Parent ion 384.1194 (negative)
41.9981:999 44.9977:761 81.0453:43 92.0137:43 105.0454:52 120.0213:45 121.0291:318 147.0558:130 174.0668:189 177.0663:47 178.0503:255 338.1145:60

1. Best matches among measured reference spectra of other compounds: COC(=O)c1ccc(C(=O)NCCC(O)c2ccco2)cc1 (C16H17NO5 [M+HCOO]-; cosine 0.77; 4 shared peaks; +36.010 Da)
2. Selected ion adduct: [M+HCOO]-
3. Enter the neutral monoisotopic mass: 339.1219
4. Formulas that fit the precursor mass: C18H17N3O4 (-2.1 ppm), C12H22ClF4NO3 (-3.6 ppm), C11H23ClN5O3P (-4.4 ppm); 33 CHNOPSFCl formulas within 5 ppm
5. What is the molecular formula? C18H17N3O4
6. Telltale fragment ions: 41.9981 = cyanate
7. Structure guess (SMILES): COC(=O)c1ccc(C(=O)NCc2ccc(-c3ccnn3C)o2)cc1
8. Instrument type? Orbitrap ID-X
9. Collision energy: NCE 60
